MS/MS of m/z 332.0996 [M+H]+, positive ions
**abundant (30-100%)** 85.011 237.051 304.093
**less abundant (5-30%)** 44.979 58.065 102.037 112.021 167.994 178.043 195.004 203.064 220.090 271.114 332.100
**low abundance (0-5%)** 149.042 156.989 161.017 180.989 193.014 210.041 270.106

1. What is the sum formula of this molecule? C15H17N5S2
2. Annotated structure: Cc1nnsc1CNc1ncnc2sc3c(c12)CCC(C)C3
3. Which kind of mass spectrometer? Orbitrap ID-X
4. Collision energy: NCE 15/20/60 merged
